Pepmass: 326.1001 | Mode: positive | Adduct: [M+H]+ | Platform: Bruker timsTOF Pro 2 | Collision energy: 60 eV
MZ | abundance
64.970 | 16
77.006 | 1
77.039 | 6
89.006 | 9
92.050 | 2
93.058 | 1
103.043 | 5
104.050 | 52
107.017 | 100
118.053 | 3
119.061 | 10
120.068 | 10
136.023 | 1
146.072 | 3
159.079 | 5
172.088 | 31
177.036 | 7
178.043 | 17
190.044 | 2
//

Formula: C14H19N3O2S2
Name: 3-phenyl-5-{[3-(propane-2-sulfonyl)propyl]sulfanyl}-4H-1,2,4-triazole
Smiles: CC(C)S(=O)(=O)CCCSc1nnc(-c2ccccc2)[nH]1
